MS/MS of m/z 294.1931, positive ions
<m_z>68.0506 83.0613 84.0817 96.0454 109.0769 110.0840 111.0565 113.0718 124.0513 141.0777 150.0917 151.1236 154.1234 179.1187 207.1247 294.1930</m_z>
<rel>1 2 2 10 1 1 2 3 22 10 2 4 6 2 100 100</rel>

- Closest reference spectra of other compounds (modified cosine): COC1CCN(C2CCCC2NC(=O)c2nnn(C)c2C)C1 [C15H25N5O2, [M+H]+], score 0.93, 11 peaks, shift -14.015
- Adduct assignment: [M+H]+
- Neutral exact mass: 293.1852
- Which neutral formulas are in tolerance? C14H23N5O2 (+2.2 ppm), C14H31NOS2 (+3.8 ppm), C13H28ClN3O2 (-4.0 ppm), C11H27N5O2S (-9.3 ppm); 8 CHNOPSFCl formulas within 10 ppm
- Identify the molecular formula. C14H23N5O2
- RDBE: 6
- Groups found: amide, alcohol, tertiary amine, pyrrolidine
- SMILES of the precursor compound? C(=O)(NC1CCCC1N1CCC(O)C1)c1nnn(C)c1C
- Which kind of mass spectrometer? Bruker timsTOF Pro 2
- Which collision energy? 20/40/60 eV combined
- Collision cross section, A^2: 171.3
